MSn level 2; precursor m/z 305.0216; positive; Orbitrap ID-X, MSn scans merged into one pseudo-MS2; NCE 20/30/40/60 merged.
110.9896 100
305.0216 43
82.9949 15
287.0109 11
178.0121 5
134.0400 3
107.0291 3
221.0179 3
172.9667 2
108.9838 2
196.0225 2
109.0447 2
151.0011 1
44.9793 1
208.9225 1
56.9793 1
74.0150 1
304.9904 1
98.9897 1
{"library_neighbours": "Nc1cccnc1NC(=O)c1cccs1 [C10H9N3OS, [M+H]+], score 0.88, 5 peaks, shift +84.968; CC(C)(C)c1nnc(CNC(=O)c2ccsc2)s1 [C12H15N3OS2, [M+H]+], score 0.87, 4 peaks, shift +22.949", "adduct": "[M+H]+", "neutral_mass": "304.0140", "candidate_formulas": "C14H9FN2OS2 (+1.0 ppm), C19H3F3O (+2.4 ppm), C10H10Cl2N4O3 (+4.4 ppm), C10H10Cl2F4N2 (-4.6 ppm); 39 CHNOPSFCl formulas within 5 ppm", "formula": "C14H9FN2OS2", "fragments": "287.0109 C14H8FN2S2+, 110.9896 C5H3OS+, 82.9949 C4H3S+", "smiles": "O=C(Nc1nc(-c2ccc(F)cc2)cs1)c1cccs1"}
